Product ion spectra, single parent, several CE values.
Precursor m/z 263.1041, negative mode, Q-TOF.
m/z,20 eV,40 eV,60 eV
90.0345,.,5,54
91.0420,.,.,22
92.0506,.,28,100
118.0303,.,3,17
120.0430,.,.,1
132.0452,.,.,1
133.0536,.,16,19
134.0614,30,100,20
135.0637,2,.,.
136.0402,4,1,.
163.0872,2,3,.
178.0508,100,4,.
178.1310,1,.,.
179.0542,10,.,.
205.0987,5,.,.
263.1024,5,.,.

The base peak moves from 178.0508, C9H8NO3-, at the lowest energy to 92.0506, C6H6N-, at the highest.
- The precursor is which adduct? [M-H]-
- What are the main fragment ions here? 178.0508 C9H8NO3-, 134.0614 C8H8NO-, 133.0536 C8H7NO-, 118.0303 C7H4NO-, 92.0506 C6H6N-, 90.0345 C6H4N-
- Formula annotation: C13H16N2O4
- SMILES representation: CCNC(=O)COC(=O)c1cccc(NC(C)=O)c1
